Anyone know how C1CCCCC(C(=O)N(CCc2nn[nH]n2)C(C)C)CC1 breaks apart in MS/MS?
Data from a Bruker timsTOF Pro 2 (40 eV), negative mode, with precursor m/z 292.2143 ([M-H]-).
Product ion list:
<mass>126.103 154.111 163.113 165.128 194.154 196.170 205.135 292.215</mass>
<relInt>7 100 16 7 4 86 16 5</relInt>
<label>"" "C6H12N5-" "C11H15O-" "C11H17O-" "C12H20NO-" "C12H22NO-" "" "C15H26N5O-"</label>
